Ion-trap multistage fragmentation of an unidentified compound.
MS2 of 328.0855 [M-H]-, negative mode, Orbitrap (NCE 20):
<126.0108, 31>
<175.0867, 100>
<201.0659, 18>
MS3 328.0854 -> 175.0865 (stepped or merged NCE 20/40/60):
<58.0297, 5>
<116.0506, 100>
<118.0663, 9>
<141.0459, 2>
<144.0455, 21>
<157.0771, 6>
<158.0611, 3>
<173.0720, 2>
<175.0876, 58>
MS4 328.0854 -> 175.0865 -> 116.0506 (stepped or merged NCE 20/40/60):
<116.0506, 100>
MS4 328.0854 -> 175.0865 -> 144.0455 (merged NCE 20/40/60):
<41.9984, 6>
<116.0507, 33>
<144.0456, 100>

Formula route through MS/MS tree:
C17H15ClN3O2- -(C7H4ClNO)-> C10H11N2O- -(C2H5NO)-> C8H6N-
C17H15ClN3O2- -(C7H4ClNO)-> C10H11N2O- -(CH5N)-> C9H6NO-
formula	C17H16ClN3O2
smiles	CNC(=O)C1Cc2ccccc2N1C(=O)Nc1ccccc1Cl
